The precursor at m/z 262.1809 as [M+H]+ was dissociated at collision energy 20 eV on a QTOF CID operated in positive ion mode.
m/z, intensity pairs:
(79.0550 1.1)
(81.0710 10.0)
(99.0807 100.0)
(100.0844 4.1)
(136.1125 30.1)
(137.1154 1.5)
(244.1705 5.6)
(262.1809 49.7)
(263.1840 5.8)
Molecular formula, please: C16H23NO2. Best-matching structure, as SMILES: Cc1cc(C)c(NC(=O)C2CC(C)CCO2)c(C)c1.
